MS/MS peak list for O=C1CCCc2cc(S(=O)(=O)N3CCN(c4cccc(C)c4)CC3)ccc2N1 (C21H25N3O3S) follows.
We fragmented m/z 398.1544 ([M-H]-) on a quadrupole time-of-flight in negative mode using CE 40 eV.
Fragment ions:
[159.068, 100] [398.154, 79] [175.061, 38] [116.049, 10] [131.037, 8] [224.050, 8] [356.141, 7] [356.130, 6]
Collision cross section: 215.4
